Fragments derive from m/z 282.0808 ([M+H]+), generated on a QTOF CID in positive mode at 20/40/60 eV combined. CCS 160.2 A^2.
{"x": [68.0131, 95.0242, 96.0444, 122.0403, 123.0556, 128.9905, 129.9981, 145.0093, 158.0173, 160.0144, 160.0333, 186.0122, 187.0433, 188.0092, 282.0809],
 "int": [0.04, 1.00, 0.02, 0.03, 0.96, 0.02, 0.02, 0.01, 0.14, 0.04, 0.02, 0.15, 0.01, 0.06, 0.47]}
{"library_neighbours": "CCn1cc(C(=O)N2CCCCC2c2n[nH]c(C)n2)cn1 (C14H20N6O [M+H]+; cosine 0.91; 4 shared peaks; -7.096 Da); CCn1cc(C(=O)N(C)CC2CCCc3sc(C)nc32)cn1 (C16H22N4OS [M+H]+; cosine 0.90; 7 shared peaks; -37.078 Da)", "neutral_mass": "281.0731", "candidate_formulas": "C13H13ClFN3O (+1.4 ppm), C11H12FN5OS (-4.0 ppm), C8H16ClN5O2S (+7.8 ppm), C14H8FN5O (+8.0 ppm); 33 CHNOPSFCl formulas within 10 ppm", "formula": "C13H13ClFN3O", "smiles": "CCn1cc(C(=O)N(C)c2ccc(F)c(Cl)c2)cn1"}
